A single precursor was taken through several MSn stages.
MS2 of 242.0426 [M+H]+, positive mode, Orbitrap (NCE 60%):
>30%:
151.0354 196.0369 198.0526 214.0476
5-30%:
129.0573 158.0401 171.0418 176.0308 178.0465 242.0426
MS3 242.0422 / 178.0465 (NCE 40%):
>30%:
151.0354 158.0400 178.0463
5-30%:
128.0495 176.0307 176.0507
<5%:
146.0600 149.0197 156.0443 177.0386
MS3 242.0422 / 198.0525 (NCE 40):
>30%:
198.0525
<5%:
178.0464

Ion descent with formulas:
C11H7F3NO2+, minus CHFO2 gives C10H6F2N+
C11H7F3NO2+, minus CO2 gives C10H7F3N+
Identify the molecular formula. C11H6F3NO2
What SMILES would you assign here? O=C(O)c1cncc2c(C(F)(F)F)cccc12
Record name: 8-(Trifluoromethyl)isoquinoline-4-carboxylic acid
